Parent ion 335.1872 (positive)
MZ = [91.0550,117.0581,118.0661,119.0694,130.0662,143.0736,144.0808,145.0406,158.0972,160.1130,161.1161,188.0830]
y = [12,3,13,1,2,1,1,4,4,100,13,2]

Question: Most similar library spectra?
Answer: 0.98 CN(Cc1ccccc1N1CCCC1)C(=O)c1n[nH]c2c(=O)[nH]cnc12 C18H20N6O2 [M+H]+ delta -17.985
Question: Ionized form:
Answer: [M+H]+
Question: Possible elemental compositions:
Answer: C20H22N4O (+1.7 ppm), C12H26F4N4S (-4.5 ppm), C13H27N4O4P (+8.8 ppm); 33 CHNOPSFCl formulas within 10 ppm
Question: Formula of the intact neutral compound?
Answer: C20H22N4O
Question: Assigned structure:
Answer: CN(Cc1ccccc1N1CCCC1)C(=O)c1cn2ccccc2n1
Question: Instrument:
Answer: Bruker timsTOF Pro 2
Question: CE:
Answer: stepped 20/40/60 eV
Question: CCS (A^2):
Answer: 180.3
